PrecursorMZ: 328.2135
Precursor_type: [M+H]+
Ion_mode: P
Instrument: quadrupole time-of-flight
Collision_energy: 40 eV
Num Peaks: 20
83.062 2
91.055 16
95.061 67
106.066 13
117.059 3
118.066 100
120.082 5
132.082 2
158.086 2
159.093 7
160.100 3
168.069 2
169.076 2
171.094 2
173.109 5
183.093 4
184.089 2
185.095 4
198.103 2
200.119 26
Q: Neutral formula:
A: C18H25N5O
Q: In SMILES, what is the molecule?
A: CC(=O)N1CCN(Cc2cccc(NCc3ccnn3C)c2)CC1
